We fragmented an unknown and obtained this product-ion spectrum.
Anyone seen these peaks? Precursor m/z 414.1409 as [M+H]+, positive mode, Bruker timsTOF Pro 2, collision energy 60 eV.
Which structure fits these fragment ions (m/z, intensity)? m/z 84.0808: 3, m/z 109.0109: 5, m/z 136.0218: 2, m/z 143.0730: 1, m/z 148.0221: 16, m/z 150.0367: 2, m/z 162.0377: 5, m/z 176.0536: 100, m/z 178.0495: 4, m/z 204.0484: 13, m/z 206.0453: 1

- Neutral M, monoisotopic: 413.1329
- Can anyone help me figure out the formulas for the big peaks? 204.0484 C11H10NOS+, 176.0536 C10H10NS+, 162.0377 C9H8NS+, 148.0221 C8H6NS+
- Can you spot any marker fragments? 84.0808 = tetrahydropyridinium (piperidine type)
- Determine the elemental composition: C22H24ClN3OS
- Notes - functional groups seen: amide; aniline nitrogen; benzene ring; piperidine; thiazole; aryl chloride
- Identified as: 4-(1,3-benzothiazol-2-yl)-1-{4-[(2-chlorophenyl)amino]piperidin-1-yl}butan-1-one
- SMILES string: O=C(CCCc1nc2ccccc2s1)N1CCC(Nc2ccccc2Cl)CC1
